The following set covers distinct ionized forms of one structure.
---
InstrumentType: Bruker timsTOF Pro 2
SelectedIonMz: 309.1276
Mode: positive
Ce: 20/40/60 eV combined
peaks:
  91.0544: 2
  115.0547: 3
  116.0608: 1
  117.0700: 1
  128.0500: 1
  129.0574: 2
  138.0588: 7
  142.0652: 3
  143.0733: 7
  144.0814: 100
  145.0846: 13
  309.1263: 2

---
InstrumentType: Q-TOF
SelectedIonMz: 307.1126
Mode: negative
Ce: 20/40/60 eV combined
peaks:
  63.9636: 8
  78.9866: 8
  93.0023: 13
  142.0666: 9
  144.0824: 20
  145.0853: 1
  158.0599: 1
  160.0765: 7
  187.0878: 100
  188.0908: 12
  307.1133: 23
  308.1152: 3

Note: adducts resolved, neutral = 308.1203 from 309.1276 as [M+H]+, 308.1199 from 307.1126 as [M-H]-.
Formula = C15H20N2O3S
Fragments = from the [M+H]+ precursor, 144.0814 C10H10N+, 143.0733 C10H9N+, 142.0652 C10H8N+, 138.0588 C4H12NO2S+, 115.0547 C9H7+
Name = N-[2-(ethanesulfonyl)ethyl]-2-(6-methyl-1H-indol-3-yl)acetamide
Smiles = C(C(=O)NCCS(=O)(=O)CC)c1c[nH]c2cc(C)ccc12
